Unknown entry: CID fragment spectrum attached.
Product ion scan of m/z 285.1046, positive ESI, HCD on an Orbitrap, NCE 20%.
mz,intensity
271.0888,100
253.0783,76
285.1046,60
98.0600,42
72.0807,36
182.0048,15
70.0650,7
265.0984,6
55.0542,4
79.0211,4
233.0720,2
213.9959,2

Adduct [M+H]+ -> M = 285.1046 - 1.0073 = 284.0973 Da
Elemental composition C13H14F2N2O3 (+0.3 ppm, RDBE 7), picked from 17 formulas within 5 ppm.
Formulas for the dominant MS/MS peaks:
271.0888 C12H13F2N2O3+, loss of CH2
265.0984 C13H14FN2O3+, loss of hydrogen fluoride (FH)
253.0783 C12H11F2N2O2+, loss of methanol (CH4O)
182.0048 C8H2F2NO2+, loss of C5H13NO
98.0600 C5H8NO+, loss of C8H7F2NO2
72.0807 C4H10N+, loss of C9H5F2NO3
70.0650 C4H8N+, loss of C9H7F2NO3; pyrrolinium (proline/pyrrolidine immonium)
Here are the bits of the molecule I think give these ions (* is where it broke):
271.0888 *OC(=O)c1c(F)ccc(NC(=O)N2CCCC2)c1F
253.0783 *C(=O)c1c(F)ccc(NC(=O)N2CCCC2)c1F
182.0048 *C(=O)Nc1ccc(F)c(C(*)=O)c1F
98.0600 *C(=O)N1CCCC1
Pretty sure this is COC(=O)c1c(F)ccc(NC(=O)N2CCCC2)c1F - formula checks out as C13H14F2N2O3.
